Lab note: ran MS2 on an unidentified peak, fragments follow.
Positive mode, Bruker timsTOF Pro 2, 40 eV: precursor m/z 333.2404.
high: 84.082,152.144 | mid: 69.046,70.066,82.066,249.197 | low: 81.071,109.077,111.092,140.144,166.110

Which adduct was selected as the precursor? [M+H]+. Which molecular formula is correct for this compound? C17H28N6O. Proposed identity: 5-{[(2S)-2-(2-cyclopentylpyrrolidine-1-carbonyl)pyrrolidin-1-yl]methyl}-1-methyl-1H-1,2,3,4-tetrazole. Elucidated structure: C1CCN(C(=O)C2CCCN2Cc2nnnn2C)C1C1CCCC1.
